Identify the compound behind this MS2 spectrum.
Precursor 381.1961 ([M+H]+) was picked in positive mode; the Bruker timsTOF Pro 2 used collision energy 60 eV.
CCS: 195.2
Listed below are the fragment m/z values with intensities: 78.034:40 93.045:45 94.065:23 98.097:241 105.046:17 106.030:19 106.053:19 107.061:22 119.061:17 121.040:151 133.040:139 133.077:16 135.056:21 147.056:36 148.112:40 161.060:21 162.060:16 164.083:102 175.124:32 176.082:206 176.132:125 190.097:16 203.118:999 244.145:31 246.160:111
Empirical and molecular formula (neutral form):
C18H28N4O3S
Common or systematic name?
6-(azepan-1-yl)-N-[2-(1,1-dioxo-1lambda6-thiomorpholin-4-yl)ethyl]pyridine-3-carboxamide
Any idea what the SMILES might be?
O=C(NCCN1CCS(=O)(=O)CC1)c1ccc(N2CCCCCC2)nc1
